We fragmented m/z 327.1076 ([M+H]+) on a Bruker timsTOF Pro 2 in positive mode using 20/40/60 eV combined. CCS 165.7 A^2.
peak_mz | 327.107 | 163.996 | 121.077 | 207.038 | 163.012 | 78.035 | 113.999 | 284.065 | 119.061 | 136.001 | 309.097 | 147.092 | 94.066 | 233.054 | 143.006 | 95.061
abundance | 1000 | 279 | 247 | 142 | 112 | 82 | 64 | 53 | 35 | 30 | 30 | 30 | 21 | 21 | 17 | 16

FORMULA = C14H13F3N4O2
NAME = 1-(pyridin-2-yl)-4-[5-(trifluoromethyl)-1,3-oxazole-4-carbonyl]piperazine
SMILES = O=C(c1ncoc1C(F)(F)F)N1CCN(c2ccccn2)CC1
